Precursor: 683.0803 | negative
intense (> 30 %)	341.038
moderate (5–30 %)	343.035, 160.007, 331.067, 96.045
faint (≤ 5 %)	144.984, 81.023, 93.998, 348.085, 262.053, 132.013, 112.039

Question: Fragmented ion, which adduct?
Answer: [2M-H]-
Question: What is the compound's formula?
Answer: C14H15ClN2O4S
Question: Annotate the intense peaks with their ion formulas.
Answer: 160.007 C5H6NO3S-
Question: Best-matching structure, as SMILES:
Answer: CNS(=O)(=O)c1ccc(C(=O)NC(C)c2ccc(Cl)cc2)o1
Question: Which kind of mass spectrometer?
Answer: Bruker timsTOF Pro 2
Question: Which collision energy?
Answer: stepped 20/40/60 eV
Question: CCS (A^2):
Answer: 241.1
